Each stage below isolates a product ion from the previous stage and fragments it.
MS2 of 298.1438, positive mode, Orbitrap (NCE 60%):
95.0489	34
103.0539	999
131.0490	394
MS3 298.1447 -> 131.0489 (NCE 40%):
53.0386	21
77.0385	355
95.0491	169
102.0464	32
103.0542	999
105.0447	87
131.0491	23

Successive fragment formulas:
C18H20NO3+ -(C9H13NO2)-> C9H7O+
Q: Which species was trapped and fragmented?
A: [M+H]+
Q: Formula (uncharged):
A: C18H19NO3
Q: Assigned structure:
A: COc1ccc(C(O)CNC(=O)C=Cc2ccccc2)cc1
Q: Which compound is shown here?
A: (-)-aegeline
Q: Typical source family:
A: Rutaceae
